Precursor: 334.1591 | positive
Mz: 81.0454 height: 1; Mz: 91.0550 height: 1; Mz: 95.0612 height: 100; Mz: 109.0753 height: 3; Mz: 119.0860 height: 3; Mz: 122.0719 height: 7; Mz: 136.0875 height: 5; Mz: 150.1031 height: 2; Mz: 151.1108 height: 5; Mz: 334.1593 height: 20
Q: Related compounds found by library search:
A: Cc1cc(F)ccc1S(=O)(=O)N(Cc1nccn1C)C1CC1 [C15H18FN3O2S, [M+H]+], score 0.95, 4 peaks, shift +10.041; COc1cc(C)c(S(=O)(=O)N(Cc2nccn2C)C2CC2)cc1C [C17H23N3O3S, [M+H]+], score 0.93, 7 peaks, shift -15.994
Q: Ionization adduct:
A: [M+H]+
Q: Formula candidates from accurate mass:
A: C17H23N3O2S (+2.2 ppm), C14H22ClF2N5 (-4.1 ppm), C14H25Cl2N5 (+9.4 ppm), C13H27Cl2F2N3 (-9.6 ppm); 47 CHNOPSFCl formulas within 10 ppm
Q: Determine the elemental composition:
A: C17H23N3O2S
Q: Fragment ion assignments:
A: 136.0875 C7H10N3+; 122.0719 C6H8N3+; 95.0612 C5H7N2+
Q: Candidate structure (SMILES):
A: Cc1cc(C)c(S(=O)(=O)N(Cc2nccn2C)C2CC2)c(C)c1
Q: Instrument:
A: Bruker timsTOF Pro 2
Q: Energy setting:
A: stepped 20/40/60 eV
Q: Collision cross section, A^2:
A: 175.4
